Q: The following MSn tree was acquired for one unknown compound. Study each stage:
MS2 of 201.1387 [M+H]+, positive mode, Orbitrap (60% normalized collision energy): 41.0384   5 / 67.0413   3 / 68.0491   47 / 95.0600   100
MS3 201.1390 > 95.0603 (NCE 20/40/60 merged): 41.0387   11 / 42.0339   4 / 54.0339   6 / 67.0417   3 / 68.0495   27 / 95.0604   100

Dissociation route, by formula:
C13H17N2+ -(C8H10)-> C5H7N2+
Composition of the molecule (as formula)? C13H16N2
Which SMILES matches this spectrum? Cc1c(C)cccc1C(C)c1cnc[nH]1
